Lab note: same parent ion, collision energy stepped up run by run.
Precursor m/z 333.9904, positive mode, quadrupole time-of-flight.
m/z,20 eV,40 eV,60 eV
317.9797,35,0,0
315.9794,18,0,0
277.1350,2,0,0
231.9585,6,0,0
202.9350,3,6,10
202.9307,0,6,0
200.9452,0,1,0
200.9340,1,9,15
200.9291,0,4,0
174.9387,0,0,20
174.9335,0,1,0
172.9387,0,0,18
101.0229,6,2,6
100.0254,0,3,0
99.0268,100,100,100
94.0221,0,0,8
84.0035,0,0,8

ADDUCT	[M+H]+
FRAGMENTS	315.9794 C12H12BrFNOS+; 172.9387 C6H3BrF+; 99.0268 C5H7S+
FORMULA	C12H13BrFNO2S
SMILES	O=C(NCC1(O)CCSC1)c1cc(Br)ccc1F
NAME	5-bromo-2-fluoro-N-[(3-hydroxythiolan-3-yl)methyl]benzamide
